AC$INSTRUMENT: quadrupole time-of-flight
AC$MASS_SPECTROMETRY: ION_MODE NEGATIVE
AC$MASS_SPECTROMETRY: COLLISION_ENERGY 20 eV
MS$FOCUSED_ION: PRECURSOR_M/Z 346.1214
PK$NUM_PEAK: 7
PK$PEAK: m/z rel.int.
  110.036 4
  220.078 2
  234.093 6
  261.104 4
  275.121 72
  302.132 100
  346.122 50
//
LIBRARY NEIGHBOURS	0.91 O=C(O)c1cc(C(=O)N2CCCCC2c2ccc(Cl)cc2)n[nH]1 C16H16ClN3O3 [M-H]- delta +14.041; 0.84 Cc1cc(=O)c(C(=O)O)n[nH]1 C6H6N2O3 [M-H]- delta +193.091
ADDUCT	[M-H]-
FORMULA	C17H18FN3O4
FRAGMENTS	302.132 C16H17FN3O2-; 234.093 C13H13FNO2-; 110.036 C4H4N3O-
SMILES	COc1c(F)cccc1CC1CCCN1C(=O)c1cc(C(=O)O)[nH]n1
